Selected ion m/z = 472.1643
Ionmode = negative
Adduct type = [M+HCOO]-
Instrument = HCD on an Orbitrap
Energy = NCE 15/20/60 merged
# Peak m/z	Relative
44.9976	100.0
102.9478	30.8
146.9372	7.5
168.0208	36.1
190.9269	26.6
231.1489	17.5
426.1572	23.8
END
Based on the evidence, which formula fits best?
C23H26ClN3O3
Exercise: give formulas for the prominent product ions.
426.1572 C23H25ClN3O3-
Losses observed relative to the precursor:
CH2O2 (formic acid from the adduct) to 426.1572
Suggested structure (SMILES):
CC(NC(=O)C1CCN(C(=O)N2CCOc3ccc(Cl)cc32)CC1)c1ccccc1
Substance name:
1-(6-CHLORO-3,4-DIHYDRO-2H-1,4-BENZOXAZINE-4-CARBONYL)-N-(1-PHENYLETHYL)PIPERIDINE-4-CARBOXAMIDE
